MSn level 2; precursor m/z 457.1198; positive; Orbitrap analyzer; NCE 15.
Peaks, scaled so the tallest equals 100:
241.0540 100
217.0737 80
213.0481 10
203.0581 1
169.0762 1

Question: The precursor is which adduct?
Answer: [M+H]+
Question: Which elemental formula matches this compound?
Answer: C21H21ClN6O2S
Question: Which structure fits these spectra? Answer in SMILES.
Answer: CCCCc1nc(Cl)c(C(=O)OC)n1Cc1ccc(-c2ccccc2-c2nn[nH]n2)s1
